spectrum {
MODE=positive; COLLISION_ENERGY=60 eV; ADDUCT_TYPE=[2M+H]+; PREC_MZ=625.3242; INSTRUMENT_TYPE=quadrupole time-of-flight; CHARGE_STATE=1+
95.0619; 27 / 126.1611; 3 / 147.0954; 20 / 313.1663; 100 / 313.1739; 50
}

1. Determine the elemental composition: C17H20N4O2
2. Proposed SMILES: CCc1cc(C(=O)NC2CCN(c3ccccn3)C2)cc(=O)[nH]1
